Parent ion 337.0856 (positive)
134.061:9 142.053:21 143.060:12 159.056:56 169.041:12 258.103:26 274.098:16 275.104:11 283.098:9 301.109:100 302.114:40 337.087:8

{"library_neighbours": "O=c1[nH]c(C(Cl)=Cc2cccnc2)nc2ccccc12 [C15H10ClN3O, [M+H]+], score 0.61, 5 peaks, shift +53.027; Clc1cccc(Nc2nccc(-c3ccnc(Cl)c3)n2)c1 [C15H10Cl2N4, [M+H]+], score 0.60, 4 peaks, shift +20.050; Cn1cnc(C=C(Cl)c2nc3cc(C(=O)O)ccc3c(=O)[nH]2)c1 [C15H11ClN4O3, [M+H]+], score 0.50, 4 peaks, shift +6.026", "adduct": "[M+H]+", "formula": "C18H13ClN4O", "neutral_losses": "ClH (hydrogen chloride) to 301.109", "groups": "benzene ring; pyridine; pyrazole; pyrimidine", "smiles": "Cc1cccc2c(=O)[nH]c(C(Cl)=Cc3cnn4ccccc34)nc12", "instrument": "Bruker timsTOF Pro 2", "collision_energy": "40 eV", "ccs": "176.6"}
